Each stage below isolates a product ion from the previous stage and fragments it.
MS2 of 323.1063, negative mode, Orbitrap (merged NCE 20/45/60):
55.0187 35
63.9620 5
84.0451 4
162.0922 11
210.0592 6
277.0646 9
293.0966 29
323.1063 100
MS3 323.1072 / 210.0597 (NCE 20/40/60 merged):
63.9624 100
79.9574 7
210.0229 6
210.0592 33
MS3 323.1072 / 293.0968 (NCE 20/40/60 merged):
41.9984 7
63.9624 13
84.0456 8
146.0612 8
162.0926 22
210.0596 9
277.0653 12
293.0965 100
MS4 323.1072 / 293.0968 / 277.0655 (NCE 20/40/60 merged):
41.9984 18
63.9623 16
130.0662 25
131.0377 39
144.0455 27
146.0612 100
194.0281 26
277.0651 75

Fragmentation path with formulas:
C15H19N2O4S-, minus C5H7NO2 gives C10H12NO2S-
C15H19N2O4S-, minus CH2O gives C14H17N2O3S-, minus CH4 gives C13H13N2O3S-
Give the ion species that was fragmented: [M-H]-
Which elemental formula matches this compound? C15H20N2O4S
Output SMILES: CN1CCCc2ccc(S(=O)(=O)NC(=O)C3(C)COC3)cc21
